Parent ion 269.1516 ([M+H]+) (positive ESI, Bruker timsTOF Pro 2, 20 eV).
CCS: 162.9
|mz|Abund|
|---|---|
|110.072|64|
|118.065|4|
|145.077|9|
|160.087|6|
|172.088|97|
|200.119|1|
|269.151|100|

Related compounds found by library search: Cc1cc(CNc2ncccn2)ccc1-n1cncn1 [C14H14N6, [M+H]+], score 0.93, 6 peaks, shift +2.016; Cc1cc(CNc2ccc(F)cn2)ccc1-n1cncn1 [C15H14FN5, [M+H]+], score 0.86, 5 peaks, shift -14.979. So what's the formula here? C14H16N6. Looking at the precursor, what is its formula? C14H17N6+. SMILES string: Cc1cc(CNc2ccn(C)n2)ccc1-n1cncn1.
